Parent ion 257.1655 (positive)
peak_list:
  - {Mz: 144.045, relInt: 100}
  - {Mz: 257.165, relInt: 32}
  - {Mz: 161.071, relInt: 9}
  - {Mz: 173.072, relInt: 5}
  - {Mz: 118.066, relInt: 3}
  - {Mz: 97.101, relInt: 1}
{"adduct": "[M+H]+", "candidate_formulas": "C16H20N2O (+2.6 ppm), C6H18F2N8O (+4.1 ppm), C10H22F2N2O3 (-6.3 ppm), C9H17FN8 (+8.6 ppm); 10 CHNOPSFCl formulas within 10 ppm", "formula": "C16H20N2O", "fragments": "173.072 C10H9N2O+; 161.071 C9H9N2O+; 144.045 C9H6NO+", "rdbe": "8", "groups": "amide, benzene ring, indole", "smiles": "CC(C)(CNC(=O)c1cccc2[nH]ccc12)C1CC1", "instrument": "Bruker timsTOF Pro 2", "collision_energy": "20 eV", "ccs": "159.4"}
